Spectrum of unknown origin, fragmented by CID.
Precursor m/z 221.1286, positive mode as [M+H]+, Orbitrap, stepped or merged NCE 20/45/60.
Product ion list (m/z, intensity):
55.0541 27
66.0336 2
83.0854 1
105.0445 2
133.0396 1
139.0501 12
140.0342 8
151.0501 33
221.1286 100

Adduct [M+H]+ -> M = 221.1286 - 1.0073 = 220.1213 Da
Filtering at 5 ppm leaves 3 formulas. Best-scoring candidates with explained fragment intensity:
C12H16N2O2 +0.7 ppm, 91%
C9H17FN2O3 -4.5 ppm, 33%
C7H17ClN6 +4.5 ppm, 35%
Most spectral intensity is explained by C12H16N2O2; it sits at +0.7 ppm with RDBE 6.
Interpretation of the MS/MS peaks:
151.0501 C7H7N2O2+, loss of C5H10
139.0501 C6H7N2O2+, loss of C6H10
55.0541 C4H7+, loss of C8H10N2O2
Fragment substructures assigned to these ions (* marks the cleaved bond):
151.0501 *CN(*)c1cc(C(=O)O)ccn1
139.0501 *N(*)c1cc(C(=O)O)ccn1
Pretty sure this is CC1CCCCN1c1cc(C(=O)O)ccn1 - formula checks out as C12H16N2O2.
